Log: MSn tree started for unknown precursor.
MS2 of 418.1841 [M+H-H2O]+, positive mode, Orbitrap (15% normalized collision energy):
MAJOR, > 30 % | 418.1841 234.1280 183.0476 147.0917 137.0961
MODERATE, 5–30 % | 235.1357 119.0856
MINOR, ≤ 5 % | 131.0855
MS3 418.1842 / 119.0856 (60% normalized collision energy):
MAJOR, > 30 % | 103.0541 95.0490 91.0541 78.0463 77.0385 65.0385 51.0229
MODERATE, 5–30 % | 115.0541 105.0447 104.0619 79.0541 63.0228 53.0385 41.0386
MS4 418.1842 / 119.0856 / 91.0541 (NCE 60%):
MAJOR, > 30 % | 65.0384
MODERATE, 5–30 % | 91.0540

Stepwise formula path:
C26H28NO2S+, minus C17H17NO2S gives C9H11+, minus C2H4 gives C7H7+
Q: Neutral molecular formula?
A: C26H29NO3S
Q: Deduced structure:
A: c1ccccc1C(O)(c1ccccc1)C1CCCN1S(=O)(=O)c1c(C)cc(C)cc1C
